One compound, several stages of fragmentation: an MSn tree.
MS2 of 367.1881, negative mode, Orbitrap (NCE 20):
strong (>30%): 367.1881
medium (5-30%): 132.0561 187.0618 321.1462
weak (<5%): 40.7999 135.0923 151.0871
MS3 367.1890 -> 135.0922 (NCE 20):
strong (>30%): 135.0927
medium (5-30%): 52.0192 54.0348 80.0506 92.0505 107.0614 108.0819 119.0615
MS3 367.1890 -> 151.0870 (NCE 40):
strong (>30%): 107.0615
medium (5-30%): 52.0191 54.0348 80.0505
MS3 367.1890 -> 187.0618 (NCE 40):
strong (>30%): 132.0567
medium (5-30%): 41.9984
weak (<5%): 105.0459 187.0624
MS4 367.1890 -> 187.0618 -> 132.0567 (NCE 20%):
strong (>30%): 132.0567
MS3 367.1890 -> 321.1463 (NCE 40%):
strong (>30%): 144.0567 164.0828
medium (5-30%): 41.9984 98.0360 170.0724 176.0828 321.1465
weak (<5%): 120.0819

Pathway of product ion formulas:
C19H23N6O2- -(C11H12N4O2)-> C8H11N2-
C19H23N6O2- -(C11H12N4O)-> C8H11N2O-
C19H23N6O2- -(C10H16N2O)-> C9H7N4O- -(C2HNO)-> C7H6N3-
C19H23N6O2- -(C2H6O)-> C17H17N6O-
Question: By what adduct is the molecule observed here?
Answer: [M-H]-
Question: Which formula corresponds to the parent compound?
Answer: C19H24N6O2
Question: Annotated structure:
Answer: CCn1nc2c(c1C(=O)NCc1nnc3ccc(C)cn13)CC(C)OC2C
